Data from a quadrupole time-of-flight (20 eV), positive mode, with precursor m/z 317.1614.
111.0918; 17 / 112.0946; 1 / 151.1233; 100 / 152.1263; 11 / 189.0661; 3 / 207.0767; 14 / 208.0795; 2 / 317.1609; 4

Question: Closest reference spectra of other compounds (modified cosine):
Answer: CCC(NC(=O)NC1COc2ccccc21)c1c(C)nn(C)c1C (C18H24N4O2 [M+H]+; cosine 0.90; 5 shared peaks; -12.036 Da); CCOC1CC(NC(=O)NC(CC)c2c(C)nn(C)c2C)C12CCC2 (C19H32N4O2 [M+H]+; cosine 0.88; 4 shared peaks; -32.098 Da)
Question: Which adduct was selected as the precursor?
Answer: [M+H]+
Question: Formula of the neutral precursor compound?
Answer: C16H20N4O3
Question: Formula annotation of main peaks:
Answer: 207.0767 C10H11N2O3+; 151.1233 C9H15N2+; 111.0918 C6H11N2+
Question: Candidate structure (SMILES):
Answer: CCC(NC(=O)c1cccc(C(=O)O)n1)c1c(C)nn(C)c1C
